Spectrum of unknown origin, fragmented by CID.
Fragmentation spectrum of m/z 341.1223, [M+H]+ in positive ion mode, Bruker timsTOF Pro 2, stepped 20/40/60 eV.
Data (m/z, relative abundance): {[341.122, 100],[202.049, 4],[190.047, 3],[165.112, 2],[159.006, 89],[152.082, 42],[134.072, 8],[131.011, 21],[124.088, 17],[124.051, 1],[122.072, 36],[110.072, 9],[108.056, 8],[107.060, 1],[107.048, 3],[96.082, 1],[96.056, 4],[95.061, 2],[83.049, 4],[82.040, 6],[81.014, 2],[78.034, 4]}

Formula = C15H15F3N4O2
Smiles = Fc1cc(F)c(F)cc1C(=O)N(C)CC1OCCC1c1ncn[nH]1
